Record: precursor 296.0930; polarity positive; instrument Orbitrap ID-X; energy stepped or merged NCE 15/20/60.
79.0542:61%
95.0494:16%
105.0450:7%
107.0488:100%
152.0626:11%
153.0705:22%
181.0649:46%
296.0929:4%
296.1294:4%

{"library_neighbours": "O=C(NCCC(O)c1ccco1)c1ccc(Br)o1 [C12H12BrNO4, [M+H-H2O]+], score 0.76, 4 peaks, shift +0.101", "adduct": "[M+H-H2O]+", "neutral_mass": "313.0950", "formula": "C17H15NO5", "precursor_ion": "C17H14NO4+", "smiles": "O=C(NCCC(O)c1ccco1)c1cc(=O)c2ccccc2o1"}
